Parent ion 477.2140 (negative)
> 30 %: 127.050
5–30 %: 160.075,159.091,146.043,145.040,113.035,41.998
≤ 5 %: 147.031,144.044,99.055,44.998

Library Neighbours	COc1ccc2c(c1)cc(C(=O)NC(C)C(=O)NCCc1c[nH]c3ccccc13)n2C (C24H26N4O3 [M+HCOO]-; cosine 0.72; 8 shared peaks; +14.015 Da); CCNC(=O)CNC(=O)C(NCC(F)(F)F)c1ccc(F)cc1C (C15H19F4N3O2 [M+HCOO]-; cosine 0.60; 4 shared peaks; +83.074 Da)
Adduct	[M+HCOO]-
Candidate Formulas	C25H28N4O3 (-0.8 ppm), C20H37ClN4S2 (+2.3 ppm), C22H34F2O4S (+2.8 ppm); 62 CHNOPSFCl formulas within 5 ppm
Formula	C25H28N4O3
Precursor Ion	C26H29N4O5-
Fragments	41.998 CNO-
Smiles	c1c(C(=O)NC(CC)C(=O)NCCc2c[nH]c3ccccc23)n(C)c2ccc(OC)cc12
Instrument	Orbitrap ID-X
Collision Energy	NCE 60%
